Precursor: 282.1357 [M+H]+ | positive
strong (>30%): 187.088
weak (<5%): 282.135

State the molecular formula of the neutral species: C15H15N5O. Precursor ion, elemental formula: C15H16N5O+. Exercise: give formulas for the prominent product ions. 187.088 C11H11N2O+. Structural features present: methoxy; benzene ring; pyrazole. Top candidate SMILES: COc1ccc(-n2ccc(CNc3cnccn3)n2)cc1. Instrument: Bruker timsTOF Pro 2. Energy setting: 20 eV. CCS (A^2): 166.2.
